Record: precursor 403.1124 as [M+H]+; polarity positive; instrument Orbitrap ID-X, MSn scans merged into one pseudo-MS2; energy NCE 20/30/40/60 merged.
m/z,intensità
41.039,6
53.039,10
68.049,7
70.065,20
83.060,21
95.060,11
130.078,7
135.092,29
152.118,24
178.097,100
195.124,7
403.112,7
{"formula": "C19H23BrN4O", "smiles": "Cc1cnn(C2CCN(C(=O)NCC3(c4cccc(Br)c4)CC3)C2)c1"}
